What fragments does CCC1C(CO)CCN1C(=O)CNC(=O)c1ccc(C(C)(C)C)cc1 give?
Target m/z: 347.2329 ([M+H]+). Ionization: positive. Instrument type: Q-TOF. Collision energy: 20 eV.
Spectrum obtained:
LARGE (over 30%) at m/z 130.123 [C7H16NO+].
MEDIUM (5 to 30%) at m/z 161.097 [C11H13O+] / 218.119 [C13H16NO2+] / 347.234 [C20H31N2O3+].
SMALL (up to 5%) at m/z 329.222 [C20H29N2O2+].
CCS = 197.2
